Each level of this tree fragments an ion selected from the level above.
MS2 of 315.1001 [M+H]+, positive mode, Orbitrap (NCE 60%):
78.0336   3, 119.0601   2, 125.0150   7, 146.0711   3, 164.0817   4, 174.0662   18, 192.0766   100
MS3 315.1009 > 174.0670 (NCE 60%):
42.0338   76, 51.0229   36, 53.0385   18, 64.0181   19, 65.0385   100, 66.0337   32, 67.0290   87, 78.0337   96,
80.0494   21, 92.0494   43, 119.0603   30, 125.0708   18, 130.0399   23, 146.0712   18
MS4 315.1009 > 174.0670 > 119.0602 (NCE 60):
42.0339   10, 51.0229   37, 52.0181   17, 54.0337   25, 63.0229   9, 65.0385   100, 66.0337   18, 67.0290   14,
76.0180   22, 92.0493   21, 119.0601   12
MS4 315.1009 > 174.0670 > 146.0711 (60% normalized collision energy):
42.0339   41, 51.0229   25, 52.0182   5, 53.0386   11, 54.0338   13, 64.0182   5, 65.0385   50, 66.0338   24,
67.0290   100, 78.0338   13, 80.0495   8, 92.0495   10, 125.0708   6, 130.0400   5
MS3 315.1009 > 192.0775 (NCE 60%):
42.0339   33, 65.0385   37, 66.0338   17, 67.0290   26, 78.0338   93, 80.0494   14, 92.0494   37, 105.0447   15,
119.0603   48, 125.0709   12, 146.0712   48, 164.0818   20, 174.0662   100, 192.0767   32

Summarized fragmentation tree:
C16H16ClN4O+ -(C7H8ClN)-> C9H8N3O+ -(C2HNO)-> C7H7N2+
C16H16ClN4O+ -(C7H8ClN)-> C9H8N3O+ -(CO)-> C8H8N3+
formula: C16H15ClN4O
smiles: Cc1cc(C)n2ncc(C(=O)NCc3ccc(Cl)cc3)c2n1
